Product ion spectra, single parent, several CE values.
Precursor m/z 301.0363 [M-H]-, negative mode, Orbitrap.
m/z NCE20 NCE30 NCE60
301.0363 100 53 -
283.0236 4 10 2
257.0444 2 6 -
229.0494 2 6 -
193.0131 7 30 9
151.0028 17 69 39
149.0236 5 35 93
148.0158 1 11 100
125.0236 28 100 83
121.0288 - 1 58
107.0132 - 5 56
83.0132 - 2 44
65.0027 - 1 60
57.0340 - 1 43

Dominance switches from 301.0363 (C15H9O7-) to 148.0158 (C8H4O3-) across the collision energy range.
fragments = 283.0236 C15H7O6-; 193.0131 C9H5O5-; 151.0028 C7H3O4-; 149.0236 C8H5O3-; 148.0158 C8H4O3-; 107.0132 C6H3O2-
formula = C15H10O7
class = Phenylpropanoids and polyketides / Flavonoids
name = Viscidulin I
smiles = O=c1c(O)c(-c2c(O)cccc2O)oc2cc(O)cc(O)c12
